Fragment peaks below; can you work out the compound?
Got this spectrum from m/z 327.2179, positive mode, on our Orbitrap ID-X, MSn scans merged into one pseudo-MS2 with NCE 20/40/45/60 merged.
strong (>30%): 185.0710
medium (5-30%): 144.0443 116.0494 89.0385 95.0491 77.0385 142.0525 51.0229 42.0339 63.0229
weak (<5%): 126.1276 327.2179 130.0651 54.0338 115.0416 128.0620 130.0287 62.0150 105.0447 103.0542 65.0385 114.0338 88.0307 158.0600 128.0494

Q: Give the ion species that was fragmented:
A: [M+H]+
Q: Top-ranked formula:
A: C19H26N4O
Q: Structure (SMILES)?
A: CC(C)N1CCC(NC(=O)c2cn(C)nc2-c2ccccc2)CC1
